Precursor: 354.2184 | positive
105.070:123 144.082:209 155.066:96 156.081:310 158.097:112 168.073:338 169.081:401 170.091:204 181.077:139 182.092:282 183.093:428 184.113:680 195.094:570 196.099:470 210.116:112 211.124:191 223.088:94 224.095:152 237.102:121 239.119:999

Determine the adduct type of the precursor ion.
[M+H]+
Which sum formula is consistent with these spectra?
C21H27N3O2
For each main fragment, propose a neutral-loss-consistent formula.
239.119 C15H15N2O+, 196.099 C13H12N2+, 195.094 C13H11N2+
What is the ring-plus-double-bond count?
10
Functional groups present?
amide, alcohol, benzene ring, pyrazole
Which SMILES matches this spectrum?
Cc1ccc(-n2nc(C(=O)NC3CCCCC3O)c3c2CCC3)c(C)c1
MS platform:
Bruker timsTOF Pro 2
Which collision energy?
60 eV
CCS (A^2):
194.9
